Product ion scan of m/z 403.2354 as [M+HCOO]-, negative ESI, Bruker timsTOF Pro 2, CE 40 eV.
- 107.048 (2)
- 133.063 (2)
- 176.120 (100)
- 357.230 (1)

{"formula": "C20H30N4O2", "precursor_ion": "C21H31N4O4-", "fragments": "176.120 C10H14N3-", "smiles": "O=C(NCC1CCOC2(CCC2)C1)Nc1ccc(N2CCCCC2)nc1"}
